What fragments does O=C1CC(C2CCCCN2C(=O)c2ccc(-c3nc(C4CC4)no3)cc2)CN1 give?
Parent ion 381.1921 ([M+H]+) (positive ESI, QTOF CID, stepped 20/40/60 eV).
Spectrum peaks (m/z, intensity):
381.1926 32 C21H25N4O3+
363.1817 7 C21H23N4O2+
213.0668 100 C12H9N2O2+
140.0500 3 C10H6N+
132.0212 13
104.0263 32
103.0184 3 C7H3O+
Ion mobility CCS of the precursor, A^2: 201.4
